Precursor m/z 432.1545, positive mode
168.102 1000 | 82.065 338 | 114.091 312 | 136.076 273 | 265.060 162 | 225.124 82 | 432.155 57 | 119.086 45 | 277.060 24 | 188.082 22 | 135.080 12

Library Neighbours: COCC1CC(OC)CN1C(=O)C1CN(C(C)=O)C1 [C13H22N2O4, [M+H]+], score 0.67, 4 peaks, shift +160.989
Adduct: [M+H]+
Formula: C19H22ClN7O3
Smiles: C=CC(=O)N1CC(COc2nc(Nc3cnn(C)c3)nc3[nH]cc(Cl)c23)C(OC)C1
Instrument: Orbitrap ID-X
Collision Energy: NCE 20%
